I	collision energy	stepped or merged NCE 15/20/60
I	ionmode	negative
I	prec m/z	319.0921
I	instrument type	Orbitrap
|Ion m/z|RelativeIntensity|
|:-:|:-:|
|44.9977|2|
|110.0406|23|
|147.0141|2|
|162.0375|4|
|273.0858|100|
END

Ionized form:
[M+HCOO]-
Fragment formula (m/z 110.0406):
C6H5FN-
What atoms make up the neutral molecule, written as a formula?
C15H15FN2S
Anyone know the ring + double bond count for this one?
9
What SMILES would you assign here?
CC(NC(=S)Nc1ccc(F)cc1)c1ccccc1
Annotated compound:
N-(4-fluorophenyl)-N'-(1-phenylethyl)thiourea
